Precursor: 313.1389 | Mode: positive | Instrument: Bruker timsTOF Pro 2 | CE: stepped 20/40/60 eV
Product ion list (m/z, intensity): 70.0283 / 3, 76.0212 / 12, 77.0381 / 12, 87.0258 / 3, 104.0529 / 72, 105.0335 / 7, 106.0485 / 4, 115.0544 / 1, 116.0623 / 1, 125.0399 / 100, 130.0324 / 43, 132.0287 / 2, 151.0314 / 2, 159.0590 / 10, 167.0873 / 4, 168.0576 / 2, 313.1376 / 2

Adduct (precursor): [M+H]+. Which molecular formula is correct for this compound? C15H21FN2O2S. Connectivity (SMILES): CC(C)Oc1ccc(CNC(=O)N2CCSCC2)cc1F.
